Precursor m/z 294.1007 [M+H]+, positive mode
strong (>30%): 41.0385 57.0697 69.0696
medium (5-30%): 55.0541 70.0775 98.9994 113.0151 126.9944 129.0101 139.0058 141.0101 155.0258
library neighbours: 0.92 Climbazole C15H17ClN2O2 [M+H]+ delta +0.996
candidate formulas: C9H13F2N5O4 (-0.5 ppm), C14H16ClN3O2 (+1.1 ppm), C7H16ClN9S (-1.3 ppm), C13H16N3O3P (+1.7 ppm), C12H21ClNO3P (-4.6 ppm); 17 CHNOPSFCl formulas within 5 ppm
formula: C14H16ClN3O2
fragments: 69.0696 C5H9+; 57.0697 C4H9+; 41.0385 C3H5+
diagnostic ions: 57.0697 = butyl cation
rdbe: 8
class: Phenol ethers
groups: ketone; benzene ring; aryl chloride
name: triadimefon
smiles: CC(C)(C)C(=O)C(Oc1ccc(Cl)cc1)n1cncn1
instrument: Orbitrap ID-X
collision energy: 60% (normalized)
